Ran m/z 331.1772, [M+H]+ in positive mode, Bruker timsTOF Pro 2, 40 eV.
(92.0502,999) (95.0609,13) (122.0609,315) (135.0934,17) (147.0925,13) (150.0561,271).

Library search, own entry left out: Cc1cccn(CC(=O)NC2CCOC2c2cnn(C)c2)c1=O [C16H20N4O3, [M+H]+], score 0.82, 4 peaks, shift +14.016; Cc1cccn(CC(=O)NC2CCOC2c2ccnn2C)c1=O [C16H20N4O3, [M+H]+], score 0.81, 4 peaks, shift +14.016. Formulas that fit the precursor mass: C17H22N4O3 (+2.2 ppm), C14H29ClF2N2S (-2.7 ppm), C15H27N2O4P (-2.8 ppm), C13H27FO8 (+2.8 ppm), C12H28F2N4S2 (-7.3 ppm); 39 CHNOPSFCl formulas within 10 ppm. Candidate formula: C17H22N4O3. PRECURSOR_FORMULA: C17H23N4O3+. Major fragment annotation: 150.0561 C8H8NO2+; 122.0609 C7H8NO+; 92.0502 C6H6N+. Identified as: [(3S,4R)-1-(3-methoxy-5-methylpyridine-2-carbonyl)-4-(1-methyl-1H-pyrazol-4-yl)pyrrolidin-3-yl]methanol. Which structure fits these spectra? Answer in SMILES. c1(OC)cc(C)cnc1C(=O)N1CC(CO)C(c2cnn(C)c2)C1.
